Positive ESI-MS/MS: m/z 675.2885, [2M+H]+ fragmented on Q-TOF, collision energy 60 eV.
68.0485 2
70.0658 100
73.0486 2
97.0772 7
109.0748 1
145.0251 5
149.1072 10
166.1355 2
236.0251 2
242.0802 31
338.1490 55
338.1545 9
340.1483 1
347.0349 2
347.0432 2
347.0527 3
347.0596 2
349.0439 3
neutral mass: 337.1402
formula: C17H18F3N3O
name: 1-[2-(3,5-dimethyl-1H-pyrazol-4-yl)pyrrolidin-1-yl]-2-(2,4,5-trifluorophenyl)ethan-1-one
smiles: Cc1n[nH]c(C)c1C1CCCN1C(=O)Cc1cc(F)c(F)cc1F
